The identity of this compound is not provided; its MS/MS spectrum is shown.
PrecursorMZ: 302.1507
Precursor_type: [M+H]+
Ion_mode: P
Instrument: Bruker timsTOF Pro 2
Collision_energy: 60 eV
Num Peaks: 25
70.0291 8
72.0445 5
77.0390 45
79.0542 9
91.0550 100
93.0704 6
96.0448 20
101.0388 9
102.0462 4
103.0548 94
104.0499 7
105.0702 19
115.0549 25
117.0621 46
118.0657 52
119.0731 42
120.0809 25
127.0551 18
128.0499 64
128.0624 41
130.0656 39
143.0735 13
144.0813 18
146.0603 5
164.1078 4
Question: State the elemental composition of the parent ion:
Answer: C16H20N3O3+
Question: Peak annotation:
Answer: 128.0499 C9H6N+; 103.0548 C8H7+; 91.0550 C7H7+
Question: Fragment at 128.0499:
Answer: C9H6N+
Question: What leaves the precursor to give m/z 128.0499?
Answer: C7H14N2O3
Question: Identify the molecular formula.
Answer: C16H19N3O3
Question: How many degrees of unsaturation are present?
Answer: 9
Question: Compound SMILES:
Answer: Cc1conc1CNC(=O)N1CCOC(c2ccccc2)C1
